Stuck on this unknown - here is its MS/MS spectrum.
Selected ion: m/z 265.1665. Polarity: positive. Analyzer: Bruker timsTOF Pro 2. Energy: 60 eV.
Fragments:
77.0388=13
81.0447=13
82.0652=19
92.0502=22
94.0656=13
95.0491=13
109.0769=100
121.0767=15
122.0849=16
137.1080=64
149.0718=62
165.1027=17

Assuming [M+H]+, what neutral mass results? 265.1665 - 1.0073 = 264.1592 Da.
Within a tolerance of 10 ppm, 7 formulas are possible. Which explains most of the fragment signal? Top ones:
C10H21FN4O3 -2.1 ppm, 5%
C13H20N4O2 +2.3 ppm, 100%
C11H25N2O3P -4.0 ppm, 5%
C8H21ClN8 +5.5 ppm, 27%
C12H24O6 +7.3 ppm, 0%
Result: C13H20N4O2 explains the most MS/MS signal at +2.3 ppm, RDBE 6.
Diagnostic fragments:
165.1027 C9H13N2O+, loss of C4H8N2O
149.0718 C8H9N2O+, loss of C5H12N2O
137.1080 C8H13N2+, loss of C5H8N2O2
122.0849 C7H10N2+, loss of C6H11N2O2
121.0767 C7H9N2+, loss of C6H12N2O2
109.0769 C6H9N2+, loss of C7H12N2O2
81.0447 C4H5N2+, loss of C9H16N2O2
Parts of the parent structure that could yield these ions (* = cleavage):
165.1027 *Cc1c(CC)c(CC)n[nH]c1=O
149.0718 *c1c(CC)c(CC)n[nH]c1=O
Formula C13H20N4O2 - structure n1[nH]c(=O)c(CNC(=O)NC2CC2)c(CC)c1CC.
